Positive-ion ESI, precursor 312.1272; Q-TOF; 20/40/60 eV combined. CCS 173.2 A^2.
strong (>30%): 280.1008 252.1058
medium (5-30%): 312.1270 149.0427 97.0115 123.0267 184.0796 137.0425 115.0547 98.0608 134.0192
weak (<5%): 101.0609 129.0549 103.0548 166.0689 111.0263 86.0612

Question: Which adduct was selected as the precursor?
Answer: [M+H]+
Question: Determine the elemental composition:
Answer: C15H21NO4S
Question: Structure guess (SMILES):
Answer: COC(=O)CCCC(=O)N1CC(CO)C(c2ccsc2)C1
